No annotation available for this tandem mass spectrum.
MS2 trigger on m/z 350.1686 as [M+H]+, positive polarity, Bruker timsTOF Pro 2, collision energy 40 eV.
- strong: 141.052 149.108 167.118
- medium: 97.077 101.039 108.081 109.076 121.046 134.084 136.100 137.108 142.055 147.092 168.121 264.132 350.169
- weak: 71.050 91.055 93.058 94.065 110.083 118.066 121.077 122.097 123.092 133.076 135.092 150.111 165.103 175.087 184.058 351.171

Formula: C18H21F2N3O2
Groups: amide, benzene ring, pyrazole, aryl fluoride
Smiles: Cc1c(C2OCCC2C(=O)NCCc2ccc(F)c(F)c2)cnn1C
